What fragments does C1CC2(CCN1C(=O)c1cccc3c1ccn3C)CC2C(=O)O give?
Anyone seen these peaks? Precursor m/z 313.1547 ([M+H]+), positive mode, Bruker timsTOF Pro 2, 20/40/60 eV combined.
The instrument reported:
Abundant, > 30 %	130.0656 [C9H8N+] 158.0606 [C10H8NO+] 313.1555 [C18H21N2O3+]
Less abundant, 5–30 %	77.0389 [C6H5+] 103.0546 [C8H7+] 295.1445 [C18H19N2O2+]
Low abundance, ≤ 5 %	91.0546 [C7H7+] 93.0703 [C7H9+] 128.0499 [C9H6N+] 136.0761 [C8H10NO+]
Collision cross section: 175.8
